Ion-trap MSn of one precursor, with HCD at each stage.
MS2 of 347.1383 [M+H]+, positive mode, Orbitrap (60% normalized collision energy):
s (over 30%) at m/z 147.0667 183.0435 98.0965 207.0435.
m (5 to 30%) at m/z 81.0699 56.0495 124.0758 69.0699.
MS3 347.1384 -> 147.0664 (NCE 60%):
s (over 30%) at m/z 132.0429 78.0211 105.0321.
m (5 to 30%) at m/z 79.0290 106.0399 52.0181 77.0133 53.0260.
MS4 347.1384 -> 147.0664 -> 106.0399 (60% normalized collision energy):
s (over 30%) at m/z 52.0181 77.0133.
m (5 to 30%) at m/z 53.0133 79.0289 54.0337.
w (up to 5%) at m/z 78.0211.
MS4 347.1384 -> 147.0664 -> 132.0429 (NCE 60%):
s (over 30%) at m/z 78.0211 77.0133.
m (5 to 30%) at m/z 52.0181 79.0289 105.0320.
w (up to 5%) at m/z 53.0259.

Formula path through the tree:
C16H20ClN6O+ -(C9H13ClN2O)-> C7H7N4+ -(C2H3N)-> C5H4N3+
C16H20ClN6O+ -(C9H13ClN2O)-> C7H7N4+ -(CH3)-> C6H4N4+
1. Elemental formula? C16H19ClN6O
2. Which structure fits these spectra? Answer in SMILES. CC1CCN(C(=O)CC#N)CC1N(C)c1nc(Cl)nc2[nH]ccc12
